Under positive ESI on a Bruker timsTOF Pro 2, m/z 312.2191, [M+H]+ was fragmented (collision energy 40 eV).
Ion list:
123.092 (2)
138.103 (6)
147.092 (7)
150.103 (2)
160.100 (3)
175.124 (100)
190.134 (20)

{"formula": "C18H25N5", "smiles": "CC(C)c1nccc(N2CCCC2c2nc3c([nH]2)CCCC3)n1"}
